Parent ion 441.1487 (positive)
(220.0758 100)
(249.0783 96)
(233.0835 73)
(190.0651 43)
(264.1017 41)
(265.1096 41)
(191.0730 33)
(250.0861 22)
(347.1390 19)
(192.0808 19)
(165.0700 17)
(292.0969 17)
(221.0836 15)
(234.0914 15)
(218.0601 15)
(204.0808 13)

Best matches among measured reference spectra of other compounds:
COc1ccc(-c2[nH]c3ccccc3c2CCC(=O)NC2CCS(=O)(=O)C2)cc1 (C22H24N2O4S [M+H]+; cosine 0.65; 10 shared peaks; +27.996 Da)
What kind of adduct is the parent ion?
[M+H]+
Formula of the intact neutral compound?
C23H24N2O5S
What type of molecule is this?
Quinolines and derivatives / Phenylquinolines
Predicted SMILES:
C(CSC)C(NC(=O)c1cc(-c2ccc(OC)c(OC)c2)nc2ccccc12)C(=O)O
Instrument:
Orbitrap ID-X, MSn scans merged into one pseudo-MS2
Collision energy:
NCE 20/40/45/60 merged
